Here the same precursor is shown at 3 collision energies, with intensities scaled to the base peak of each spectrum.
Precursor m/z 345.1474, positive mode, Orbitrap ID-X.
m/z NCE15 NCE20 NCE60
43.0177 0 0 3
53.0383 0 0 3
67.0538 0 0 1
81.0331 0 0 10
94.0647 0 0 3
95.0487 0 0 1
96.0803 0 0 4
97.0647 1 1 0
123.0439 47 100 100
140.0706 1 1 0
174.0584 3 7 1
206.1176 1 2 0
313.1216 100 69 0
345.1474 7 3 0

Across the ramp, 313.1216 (C14H21N2O4S+) is the base peak at the low end and 123.0439 (C7H7O2+) at the high end.
What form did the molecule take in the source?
[M+H]+
Key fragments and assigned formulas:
313.1216 C14H21N2O4S+, 123.0439 C7H7O2+
MolecularFormula:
C15H24N2O5S
Deduced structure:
COC1(CNC(=O)c2cc(C)oc2C)CCN(S(C)(=O)=O)CC1
